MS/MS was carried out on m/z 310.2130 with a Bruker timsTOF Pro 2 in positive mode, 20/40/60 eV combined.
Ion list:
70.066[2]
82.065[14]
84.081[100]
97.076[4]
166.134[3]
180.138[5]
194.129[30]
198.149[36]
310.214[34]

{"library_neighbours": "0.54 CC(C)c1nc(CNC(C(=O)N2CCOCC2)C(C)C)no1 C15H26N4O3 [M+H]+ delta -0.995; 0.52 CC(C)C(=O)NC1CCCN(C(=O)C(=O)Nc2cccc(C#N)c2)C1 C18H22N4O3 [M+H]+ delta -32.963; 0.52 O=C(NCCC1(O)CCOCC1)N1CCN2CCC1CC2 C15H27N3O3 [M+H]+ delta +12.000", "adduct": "[M+H]+", "formula": "C16H27N3O3", "fragments": "198.149 C11H20NO2+; 194.129 C10H16N3O+; 84.081 C5H10N+", "diagnostic_ions": "70.066 = pyrrolinium (proline/pyrrolidine immonium)", "rdbe": "5", "name": "4-methyl-3-{1-[(3-propyl-1,2,4-oxadiazol-5-yl)methyl]pyrrolidin-2-yl}oxan-4-ol", "smiles": "CCCc1noc(CN2CCCC2C2COCCC2(C)O)n1"}
